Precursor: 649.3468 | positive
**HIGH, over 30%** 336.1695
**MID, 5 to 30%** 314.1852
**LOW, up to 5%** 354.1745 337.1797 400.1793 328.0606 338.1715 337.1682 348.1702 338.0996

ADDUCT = [2M+Na]+
FORMULA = C18H23N3O2
INSTRUMENT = Bruker timsTOF Pro 2
COLLISION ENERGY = 40 eV
CCS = 254.9
